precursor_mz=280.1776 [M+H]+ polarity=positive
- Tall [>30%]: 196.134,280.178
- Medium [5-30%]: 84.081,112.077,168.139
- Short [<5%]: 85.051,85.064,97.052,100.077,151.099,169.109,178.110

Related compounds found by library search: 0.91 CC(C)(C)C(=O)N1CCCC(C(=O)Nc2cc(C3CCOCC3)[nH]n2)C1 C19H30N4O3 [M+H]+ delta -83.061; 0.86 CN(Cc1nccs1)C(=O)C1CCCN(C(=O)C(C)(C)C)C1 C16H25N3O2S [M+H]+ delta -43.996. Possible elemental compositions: C10H22FN5O3 (-1.2 ppm), C13H21N5O2 (+2.9 ppm), C12H26ClN3O2 (-3.7 ppm), C8H22ClN9 (+5.9 ppm), C12H25NO6 (+7.7 ppm); 8 CHNOPSFCl formulas within 10 ppm. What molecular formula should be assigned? C13H21N5O2. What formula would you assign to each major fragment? 196.134 C11H18NO2+, 168.139 C10H18NO+, 151.099 C7H11N4+, 112.077 C6H10NO+, 85.051 C2H5N4+, 84.081 C5H10N+. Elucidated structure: CC(C)(C)C(=O)N1CCCC(C(=O)Nc2nnc[nH]2)C1. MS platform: Bruker timsTOF Pro 2. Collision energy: stepped 20/40/60 eV. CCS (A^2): 162.7.
